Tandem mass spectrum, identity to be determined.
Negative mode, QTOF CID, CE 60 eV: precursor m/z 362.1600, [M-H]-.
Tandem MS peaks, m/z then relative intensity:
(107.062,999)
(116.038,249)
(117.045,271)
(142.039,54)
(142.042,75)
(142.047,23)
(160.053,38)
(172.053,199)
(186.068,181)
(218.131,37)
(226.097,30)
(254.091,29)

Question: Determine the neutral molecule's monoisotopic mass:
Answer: 363.1695
Question: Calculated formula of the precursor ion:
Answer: C20H20N5O2-
Question: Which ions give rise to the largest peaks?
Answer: 117.045 C7H5N2-, 116.038 C7H4N2-, 107.062 C6H7N2-
Question: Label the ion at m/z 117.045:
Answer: C7H5N2-
Question: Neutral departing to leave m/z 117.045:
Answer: C13H15N3O2
Question: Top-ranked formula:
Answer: C20H21N5O2
Question: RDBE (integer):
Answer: 13
Question: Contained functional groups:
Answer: amide, benzene ring, pyridine, piperidine, imidazole
Question: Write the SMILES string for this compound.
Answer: C1CCC(C(=O)Nc2ccc(C)cn2)CN1C(=O)c1ccc2[nH]cnc2c1
Question: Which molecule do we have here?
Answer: 1-(1H-1,3-benzodiazole-5-carbonyl)-N-(5-methylpyridin-2-yl)piperidine-3-carboxamide
